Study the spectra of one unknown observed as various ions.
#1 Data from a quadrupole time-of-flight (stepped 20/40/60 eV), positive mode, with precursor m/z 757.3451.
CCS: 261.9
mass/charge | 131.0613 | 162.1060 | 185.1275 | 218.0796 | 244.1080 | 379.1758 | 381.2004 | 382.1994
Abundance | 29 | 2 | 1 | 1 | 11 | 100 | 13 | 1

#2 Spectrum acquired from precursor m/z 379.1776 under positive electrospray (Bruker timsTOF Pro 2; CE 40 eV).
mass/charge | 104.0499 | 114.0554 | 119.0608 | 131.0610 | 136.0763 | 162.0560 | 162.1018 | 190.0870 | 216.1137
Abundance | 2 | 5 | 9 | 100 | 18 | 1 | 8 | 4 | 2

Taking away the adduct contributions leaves 378.1689 from 757.3451 as [2M+H]+; 378.1703 from 379.1776 as [M+H]+.
Molecular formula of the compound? C21H22N4O3
What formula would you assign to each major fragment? from the [M+H]+ precursor, 162.1018 C9H12N3+, 136.0763 C8H10NO+, 131.0610 C8H7N2+, 119.0608 C7H7N2+, 114.0554 C5H8NO2+
Structure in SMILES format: COc1cccc(N2CC(C(=O)N(C)Cc3nc4ccccc4[nH]3)CC2=O)c1
